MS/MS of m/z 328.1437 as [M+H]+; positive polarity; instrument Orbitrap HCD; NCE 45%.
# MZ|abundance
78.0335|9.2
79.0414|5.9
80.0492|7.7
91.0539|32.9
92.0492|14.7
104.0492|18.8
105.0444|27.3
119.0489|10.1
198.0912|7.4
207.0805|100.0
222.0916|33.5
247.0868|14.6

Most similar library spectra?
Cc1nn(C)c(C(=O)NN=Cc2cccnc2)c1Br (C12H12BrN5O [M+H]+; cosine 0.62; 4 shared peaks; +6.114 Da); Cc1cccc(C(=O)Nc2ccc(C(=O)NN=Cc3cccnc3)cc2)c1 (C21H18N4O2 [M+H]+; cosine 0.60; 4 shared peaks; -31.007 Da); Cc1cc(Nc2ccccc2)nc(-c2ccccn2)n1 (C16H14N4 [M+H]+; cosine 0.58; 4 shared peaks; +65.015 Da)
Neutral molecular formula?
C21H17N3O
Major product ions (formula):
222.0916 C15H12NO+; 207.0805 C15H11O+; 105.0444 C6H5N2+; 104.0492 C7H6N+; 91.0539 C7H7+
Which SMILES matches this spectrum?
c1ccc(C2=NN3C(C2)c2ccccc2OC3c2cccnc2)cc1
